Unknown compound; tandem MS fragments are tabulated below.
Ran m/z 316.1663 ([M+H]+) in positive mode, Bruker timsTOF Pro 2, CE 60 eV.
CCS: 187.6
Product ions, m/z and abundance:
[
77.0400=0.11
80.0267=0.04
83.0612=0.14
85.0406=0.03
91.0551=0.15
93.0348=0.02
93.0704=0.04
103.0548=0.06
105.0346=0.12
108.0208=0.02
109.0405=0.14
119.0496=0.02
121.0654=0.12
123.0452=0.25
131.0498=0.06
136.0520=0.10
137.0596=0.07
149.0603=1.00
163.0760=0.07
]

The [M+H]+ assignment implies a neutral mass of 316.1663 - 1.0073 = 315.1590 Da.
Only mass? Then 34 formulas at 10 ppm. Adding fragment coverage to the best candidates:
C10H21N9OS +0.1 ppm, 100%
C14H22FN3O4 -1.3 ppm, 100%
C17H21N3O3 +2.3 ppm, 100%
C11H22N7O2P +5.6 ppm, 100%
Tie-break: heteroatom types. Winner C17H21N3O3 (+2.3 ppm, RDBE 9); runner-up C10H21N9OS needs more element kinds.
How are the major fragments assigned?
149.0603 C9H9O2+, loss of C8H13N3O
123.0452 C7H7O2+, loss of C10H15N3O
109.0405 C5H5N2O+, loss of C12H17NO2
91.0551 C7H7+, loss of C10H15N3O3; benzyl/tropylium
83.0612 C4H7N2+, loss of C13H15NO3
Annotated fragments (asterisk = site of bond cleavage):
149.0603 *C(*)c1ccc2c(c1)OCCO2
109.0405 *C(=O)c1cn[nH]c1C
83.0612 *c1cn[nH]c1C
Pretty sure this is N-[1-(2,3-dihydro-1,4-benzodioxin-6-yl)-2-methylpropyl]-5-methyl-1H-pyrazole-4-carboxamide, C17H21N3O3, SMILES [nH]1ncc(C(=O)NC(c2ccc3c(c2)OCCO3)C(C)C)c1C.
